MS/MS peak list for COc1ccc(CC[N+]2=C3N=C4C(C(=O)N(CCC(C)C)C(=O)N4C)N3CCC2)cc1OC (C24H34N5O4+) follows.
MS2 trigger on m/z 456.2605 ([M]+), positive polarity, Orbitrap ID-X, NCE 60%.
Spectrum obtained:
m/z | 165.091 | 150.068 | 234.099 | 105.070 | 315.183 | 133.065 | 221.092 | 304.177
I(rel) | 999 | 590 | 204 | 174 | 165 | 140 | 125 | 108
ann | C10H13O2+ | C9H10O2+ | C10H12N5O2+ | C8H9+ | C17H23N4O2+ | C9H9O+ | - | C15H22N5O2+
